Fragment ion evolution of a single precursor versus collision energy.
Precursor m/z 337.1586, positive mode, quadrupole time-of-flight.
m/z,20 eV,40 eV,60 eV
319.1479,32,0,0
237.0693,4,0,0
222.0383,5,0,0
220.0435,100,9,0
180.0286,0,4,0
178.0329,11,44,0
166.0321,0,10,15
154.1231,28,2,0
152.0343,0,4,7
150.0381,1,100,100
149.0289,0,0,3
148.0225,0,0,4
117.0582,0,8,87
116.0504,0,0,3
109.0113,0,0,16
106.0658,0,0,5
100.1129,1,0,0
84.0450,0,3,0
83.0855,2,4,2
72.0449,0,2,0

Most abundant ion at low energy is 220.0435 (C11H10NO2S+); at high energy it is 150.0381 (C8H8NS+).
ADDUCT	[M+H]+
FORMULA	C17H24N2O3S
SMILES	CC(C)C(C)(O)CNC(=O)CCN1C(=O)CSc2ccccc21
